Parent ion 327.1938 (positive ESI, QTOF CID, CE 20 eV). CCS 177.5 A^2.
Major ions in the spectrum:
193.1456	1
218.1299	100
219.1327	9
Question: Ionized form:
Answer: [M+H]+
Question: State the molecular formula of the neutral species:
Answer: C17H22N6O
Question: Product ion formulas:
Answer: 218.1299 C12H16N3O+
Question: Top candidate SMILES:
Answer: c1(C2CC2)cn(CC2CCCN2C(=O)c2c[nH]nc2C2CC2)nn1
